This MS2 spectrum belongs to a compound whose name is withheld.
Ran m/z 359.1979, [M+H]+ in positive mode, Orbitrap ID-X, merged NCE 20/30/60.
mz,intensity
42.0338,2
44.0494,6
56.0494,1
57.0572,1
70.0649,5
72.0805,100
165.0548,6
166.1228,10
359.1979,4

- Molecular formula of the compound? C20H26N2O4
- Can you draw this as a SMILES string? COc1ccc(C(=O)NCc2ccc(OCCN(C)C)cc2)cc1OC
- What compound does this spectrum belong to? Itopride
